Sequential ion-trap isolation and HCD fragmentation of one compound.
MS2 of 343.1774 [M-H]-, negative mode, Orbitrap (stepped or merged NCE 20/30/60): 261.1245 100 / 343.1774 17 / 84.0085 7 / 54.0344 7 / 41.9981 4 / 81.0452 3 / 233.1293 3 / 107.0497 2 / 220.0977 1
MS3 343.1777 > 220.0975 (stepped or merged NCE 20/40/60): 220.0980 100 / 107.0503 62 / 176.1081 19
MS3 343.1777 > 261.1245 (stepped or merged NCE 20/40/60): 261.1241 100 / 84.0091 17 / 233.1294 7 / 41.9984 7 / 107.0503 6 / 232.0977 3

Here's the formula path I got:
C18H23N4O3- -(C6H9N3)-> C12H14NO3-
C18H23N4O3- -(C4H6N2)-> C14H17N2O3-
Formula: C18H24N4O3
Structure, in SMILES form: Cc1cc(C(=O)NCC(O)c2ccnn2C)ccc1N1CCOCC1
